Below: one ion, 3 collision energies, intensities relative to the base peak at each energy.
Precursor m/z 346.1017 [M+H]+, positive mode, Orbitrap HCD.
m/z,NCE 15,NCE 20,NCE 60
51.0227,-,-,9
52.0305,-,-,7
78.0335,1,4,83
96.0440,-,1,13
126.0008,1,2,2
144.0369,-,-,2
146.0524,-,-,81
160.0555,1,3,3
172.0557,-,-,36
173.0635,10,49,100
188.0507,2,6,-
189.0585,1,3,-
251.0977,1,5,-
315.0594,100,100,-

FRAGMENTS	315.0594 C16H12FN2O2S+; 172.0557 C11H7FN+; 78.0335 C5H4N+
FORMULA	C17H16FN3O2S
CLASS	Organoheterocyclic compounds > Pyrroles > Substituted pyrroles
SMILES	CNCc1cc(-c2ccccc2F)n(S(=O)(=O)c2cccnc2)c1
NAME	Vonoprazan
